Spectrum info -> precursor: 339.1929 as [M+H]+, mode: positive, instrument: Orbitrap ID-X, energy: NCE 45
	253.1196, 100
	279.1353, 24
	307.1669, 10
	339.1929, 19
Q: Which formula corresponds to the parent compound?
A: C18H22N6O
Q: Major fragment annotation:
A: 307.1669 C17H19N6+; 279.1353 C15H15N6+; 253.1196 C13H13N6+
Q: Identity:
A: 4-methoxy-1-[4-methyl-5-(3-phenyl-1H-pyrazol-5-yl)-4H-1,2,4-triazol-3-yl]piperidine
Q: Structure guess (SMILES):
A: COC1CCN(c2nnc(-c3cc(-c4ccccc4)n[nH]3)n2C)CC1
